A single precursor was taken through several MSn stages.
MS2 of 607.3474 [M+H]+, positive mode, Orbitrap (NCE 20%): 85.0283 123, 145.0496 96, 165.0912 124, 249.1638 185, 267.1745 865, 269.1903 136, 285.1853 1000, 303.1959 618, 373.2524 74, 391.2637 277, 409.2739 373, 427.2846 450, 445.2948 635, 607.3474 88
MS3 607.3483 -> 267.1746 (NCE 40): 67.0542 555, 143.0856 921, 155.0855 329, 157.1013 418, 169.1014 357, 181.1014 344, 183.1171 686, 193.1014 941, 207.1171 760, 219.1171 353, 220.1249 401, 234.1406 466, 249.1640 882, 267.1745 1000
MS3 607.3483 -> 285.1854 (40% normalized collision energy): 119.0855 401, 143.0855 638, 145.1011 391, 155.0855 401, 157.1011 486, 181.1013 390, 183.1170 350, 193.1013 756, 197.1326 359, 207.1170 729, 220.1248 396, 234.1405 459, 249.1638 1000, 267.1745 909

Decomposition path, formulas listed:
C33H51O10+ -(C14H28O9)-> C19H23O+
C33H51O10+ -(C14H26O8)-> C19H25O2+
What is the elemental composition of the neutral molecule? C33H50O10
Superclass/class: Lipids and lipid-like molecules > Steroids and steroid derivatives > Steroidal glycosides
To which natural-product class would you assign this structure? Terpenoids > Steroids > Ergostane steroids
Any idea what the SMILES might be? C12CC3OC(CCC(=C)COC4OC(CO)C(O)C(O)C4O)=C(C)C3C1(C)CC(O)C1C2CC=C2CC(O)CC(O)C21C
Identified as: (1beta,3beta,9xi,11alpha,14xi)-1,3,11-Trihydroxyfurosta-5,20(22),25-trien-27-yl beta-D-glucopyranoside
Anyone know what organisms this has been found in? Helleborus orientalis
